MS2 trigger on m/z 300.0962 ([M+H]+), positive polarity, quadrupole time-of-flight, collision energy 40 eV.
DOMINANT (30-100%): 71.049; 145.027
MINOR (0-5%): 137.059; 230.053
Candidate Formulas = C8H18FN5O2S2 (+1.1 ppm), C13H12F3N3O2 (+2.5 ppm), C11H23ClNO2PS (+4.5 ppm); 37 CHNOPSFCl formulas within 10 ppm
Formula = C13H12F3N3O2
Fragments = 145.027 C7H4F3+; 71.049 C4H7O+
Smiles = Fc1cc(CNc2nnc(C3CCCO3)o2)cc(F)c1F
Name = 5-(oxolan-2-yl)-N-[(3,4,5-trifluorophenyl)methyl]-1,3,4-oxadiazol-2-amine
